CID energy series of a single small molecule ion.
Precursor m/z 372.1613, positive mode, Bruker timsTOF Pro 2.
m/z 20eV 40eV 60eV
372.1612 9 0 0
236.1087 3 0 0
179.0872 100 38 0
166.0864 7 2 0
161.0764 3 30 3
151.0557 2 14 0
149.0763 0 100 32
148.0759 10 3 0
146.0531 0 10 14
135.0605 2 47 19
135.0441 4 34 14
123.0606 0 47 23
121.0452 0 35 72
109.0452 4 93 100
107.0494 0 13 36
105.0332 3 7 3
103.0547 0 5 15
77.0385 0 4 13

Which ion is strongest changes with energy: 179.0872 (C11H12FO+) at the low end, 109.0452 (C7H6F+) at the high end.
adduct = [M+H]+
formula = C21H22FNO4
smiles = CN(Cc1ccc(C(=O)O)cc1)C(=O)C1(c2ccc(F)cc2)CCOCC1
